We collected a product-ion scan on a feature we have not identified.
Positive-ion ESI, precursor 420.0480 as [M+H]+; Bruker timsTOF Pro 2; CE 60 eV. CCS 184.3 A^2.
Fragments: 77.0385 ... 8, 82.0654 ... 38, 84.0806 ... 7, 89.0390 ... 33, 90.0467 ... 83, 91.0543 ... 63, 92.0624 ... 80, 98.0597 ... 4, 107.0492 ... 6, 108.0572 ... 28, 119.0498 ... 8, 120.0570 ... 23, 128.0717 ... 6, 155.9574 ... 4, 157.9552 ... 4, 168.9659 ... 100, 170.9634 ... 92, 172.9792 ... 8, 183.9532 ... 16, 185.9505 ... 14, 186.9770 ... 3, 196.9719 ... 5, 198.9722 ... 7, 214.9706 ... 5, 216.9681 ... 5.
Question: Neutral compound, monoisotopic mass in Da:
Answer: 419.0402
Question: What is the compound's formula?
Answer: C16H22BrNO5S
Question: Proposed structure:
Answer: CCOC(=O)C1CCN(S(=O)(=O)c2cc(Br)c(C)cc2OC)CC1
Question: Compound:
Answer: ethyl 1-(5-bromo-2-methoxy-4-methylbenzenesulfonyl)piperidine-4-carboxylate
